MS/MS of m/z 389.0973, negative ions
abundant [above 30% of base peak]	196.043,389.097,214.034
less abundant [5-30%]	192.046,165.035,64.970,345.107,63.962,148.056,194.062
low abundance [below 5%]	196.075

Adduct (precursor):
[M-H]-
What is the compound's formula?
C19H19FN2O4S
Assigned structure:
c1(F)cc2c(c(C(=O)O)c1)CN(S(=O)(=O)N1CCc3ccccc3C1)CC2
Which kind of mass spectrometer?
Orbitrap ID-X
CE:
NCE 20%
